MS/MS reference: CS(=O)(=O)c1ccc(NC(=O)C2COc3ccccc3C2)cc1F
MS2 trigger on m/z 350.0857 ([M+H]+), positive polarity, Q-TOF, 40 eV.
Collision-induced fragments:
30-100%: 133.0650 [C9H9O+] 105.0701 [C8H9+]. 5-30%: 202.0340 [C8H9FNO2S+] 126.0353 111.0479 107.0493 [C7H7O+] 103.0542 [C8H7+] 79.0544 [C6H7+] 77.0389 [C6H5+]. 0-5%: 216.0130 [C8H7FNO3S+] 115.0545 [C9H7+] 91.0547 [C7H7+].
Ion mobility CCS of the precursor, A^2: 185.0
